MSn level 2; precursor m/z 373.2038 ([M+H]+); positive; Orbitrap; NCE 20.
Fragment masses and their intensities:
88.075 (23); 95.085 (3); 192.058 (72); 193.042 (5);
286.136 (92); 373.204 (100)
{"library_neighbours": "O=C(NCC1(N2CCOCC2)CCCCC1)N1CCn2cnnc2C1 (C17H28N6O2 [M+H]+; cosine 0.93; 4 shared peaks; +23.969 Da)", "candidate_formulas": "C12H27ClF2N8O (+0.2 ppm), C17H34F2O2S2 (-0.8 ppm), C17H26F2N4O3 (-2.1 ppm); 30 CHNOPSFCl formulas within 5 ppm", "formula": "C17H26F2N4O3", "smiles": "Cn1nc(C(=O)NCC2(N3CCOCC3)CCCCC2)cc1OC(F)F"}
